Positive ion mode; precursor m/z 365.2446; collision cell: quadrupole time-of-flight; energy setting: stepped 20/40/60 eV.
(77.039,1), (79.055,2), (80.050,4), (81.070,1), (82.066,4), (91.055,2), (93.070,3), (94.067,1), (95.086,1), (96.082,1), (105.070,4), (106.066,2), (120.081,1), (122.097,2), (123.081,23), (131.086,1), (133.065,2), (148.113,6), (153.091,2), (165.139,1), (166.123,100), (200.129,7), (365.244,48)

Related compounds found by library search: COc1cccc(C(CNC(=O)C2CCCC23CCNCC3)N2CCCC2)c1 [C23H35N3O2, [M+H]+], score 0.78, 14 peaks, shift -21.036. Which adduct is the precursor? [M+H]+. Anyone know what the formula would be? C20H32N2O4. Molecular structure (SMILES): COC(=O)C1(CNC(=O)C2CCCC23CCNCC3)CC12CCOCC2.
